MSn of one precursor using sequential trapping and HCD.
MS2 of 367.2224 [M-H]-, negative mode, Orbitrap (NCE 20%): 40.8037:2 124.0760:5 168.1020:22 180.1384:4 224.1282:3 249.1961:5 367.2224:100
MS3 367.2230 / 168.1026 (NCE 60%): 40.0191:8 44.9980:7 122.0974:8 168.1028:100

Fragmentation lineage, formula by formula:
C19H31N2O5-, minus C10H17NO3 gives C9H14NO2-
FORMULA: C19H32N2O5
CLASS: Amino acids, peptides, and analogues
SMILES: CCCC(NC(C)C(=O)N1C(C(=O)O)CC2CCCCC21)C(=O)OCC
NAME: Perindopril
